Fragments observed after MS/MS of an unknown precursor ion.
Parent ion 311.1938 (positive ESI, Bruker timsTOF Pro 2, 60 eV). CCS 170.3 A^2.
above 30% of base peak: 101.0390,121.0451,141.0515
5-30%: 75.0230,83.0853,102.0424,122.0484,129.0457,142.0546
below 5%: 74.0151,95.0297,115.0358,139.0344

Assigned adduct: [M+H]+. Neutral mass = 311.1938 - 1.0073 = 310.1865 Da.
A 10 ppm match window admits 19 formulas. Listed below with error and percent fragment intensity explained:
C12H22N8O2 -0.2 ppm, 94%
C19H28ClF +0.5 ppm, 37%
C17H24F2N2O +2.8 ppm, 96%
C17H27FN2S -4.4 ppm, 70%
C20H23FN2 +6.4 ppm, 71%
Given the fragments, C17H24F2N2O is the most plausible formula (+2.8 ppm; RDBE 6).
Diagnostic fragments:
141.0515 C8H7F2+, loss of C9H18N2O
121.0451 C8H6F+, loss of C9H19FN2O
115.0358 C6H5F2+, loss of C11H20N2O
101.0390 C8H5+, loss of C9H20F2N2O
83.0853 C6H11+, loss of C11H14F2N2O
75.0230 C6H3+, loss of C11H22F2N2O
Cleavage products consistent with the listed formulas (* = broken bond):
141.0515 *CCc1c(F)cccc1F
115.0358 *c1c(F)cccc1F
83.0853 *C1CCCCC1
Assigned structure CCN(C(=O)NCCc1c(F)cccc1F)C1CCCCC1; molecular formula C17H24F2N2O.
